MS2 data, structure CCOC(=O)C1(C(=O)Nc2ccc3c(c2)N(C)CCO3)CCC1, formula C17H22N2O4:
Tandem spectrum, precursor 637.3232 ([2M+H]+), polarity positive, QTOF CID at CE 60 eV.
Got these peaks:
dominant (30-100%): 99.044 / 191.083 / 245.092. intermediate (5-30%): 127.076 / 155.072 / 164.091 / 164.094 / 191.072 / 301.155 / 319.166.
CCS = 247.8
